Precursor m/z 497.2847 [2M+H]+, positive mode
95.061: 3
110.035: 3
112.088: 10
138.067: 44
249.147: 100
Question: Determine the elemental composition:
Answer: C11H16N6O
Question: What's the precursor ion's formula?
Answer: C22H33N12O2+
Question: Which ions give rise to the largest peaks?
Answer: 249.147 C11H17N6O+, 138.067 C6H8N3O+, 112.088 C5H10N3+
Question: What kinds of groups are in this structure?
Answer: urea, pyrazole
Question: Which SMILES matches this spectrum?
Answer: CCn1cc(NC(=O)Nc2c(C)n[nH]c2C)cn1
Question: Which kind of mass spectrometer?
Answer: Bruker timsTOF Pro 2
Question: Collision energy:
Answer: stepped 20/40/60 eV
Question: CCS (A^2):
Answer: 233.8
